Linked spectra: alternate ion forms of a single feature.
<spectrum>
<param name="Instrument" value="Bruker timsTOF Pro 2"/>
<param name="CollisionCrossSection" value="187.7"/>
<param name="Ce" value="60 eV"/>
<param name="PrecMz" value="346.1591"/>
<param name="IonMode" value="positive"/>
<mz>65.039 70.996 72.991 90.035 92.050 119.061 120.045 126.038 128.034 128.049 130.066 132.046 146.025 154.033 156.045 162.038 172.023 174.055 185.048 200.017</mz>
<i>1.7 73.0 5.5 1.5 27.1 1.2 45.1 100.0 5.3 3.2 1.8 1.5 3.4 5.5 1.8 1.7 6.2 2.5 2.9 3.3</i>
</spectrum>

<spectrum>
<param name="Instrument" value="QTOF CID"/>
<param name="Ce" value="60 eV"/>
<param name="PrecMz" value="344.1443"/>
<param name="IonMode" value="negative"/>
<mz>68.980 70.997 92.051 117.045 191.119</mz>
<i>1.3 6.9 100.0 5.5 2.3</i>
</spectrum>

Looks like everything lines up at 345.1518 from 346.1591 as [M+H]+; 345.1516 from 344.1443 as [M-H]- neutral.
FORMULA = C18H23N3O2S
FRAGMENTS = from the [M+H]+ precursor, 154.033 C7H8NOS+, 146.025 C8H4NO2+, 126.038 C6H8NS+, 120.045 C7H6NO+, 92.050 C6H6N+
SMILES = c1cccc(NC(=O)Cc2csc(CC)n2)c1C(=O)NC(C)CC
